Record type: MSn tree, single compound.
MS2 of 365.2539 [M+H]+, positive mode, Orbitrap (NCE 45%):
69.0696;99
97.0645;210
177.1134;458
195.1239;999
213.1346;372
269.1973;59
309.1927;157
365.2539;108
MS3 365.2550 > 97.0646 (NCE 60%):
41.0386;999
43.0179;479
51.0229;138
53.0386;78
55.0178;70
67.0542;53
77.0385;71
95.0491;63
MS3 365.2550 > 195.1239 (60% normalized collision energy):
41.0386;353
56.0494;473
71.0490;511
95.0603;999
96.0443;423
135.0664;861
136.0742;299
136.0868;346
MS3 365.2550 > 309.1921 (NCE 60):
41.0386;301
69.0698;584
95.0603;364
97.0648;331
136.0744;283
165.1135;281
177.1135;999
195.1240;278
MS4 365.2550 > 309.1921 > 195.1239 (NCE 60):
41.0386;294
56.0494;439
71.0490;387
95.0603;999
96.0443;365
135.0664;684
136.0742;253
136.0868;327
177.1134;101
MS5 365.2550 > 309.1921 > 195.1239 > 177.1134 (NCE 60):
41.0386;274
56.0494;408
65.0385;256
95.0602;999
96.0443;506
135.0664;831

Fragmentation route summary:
C19H33N4O3+ -(C13H24N4O2)-> C6H9O+
C19H33N4O3+ -(C10H18O2)-> C9H15N4O+
C19H33N4O3+ -(C4H8)-> C15H25N4O3+ -(C6H10O2)-> C9H15N4O+ -(H2O)-> C9H13N4+
1. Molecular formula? C19H32N4O3
2. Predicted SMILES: CC(C)Cn1c(C2CCCO2)nnc1N1CC(C)OC2(CCOCC2)C1
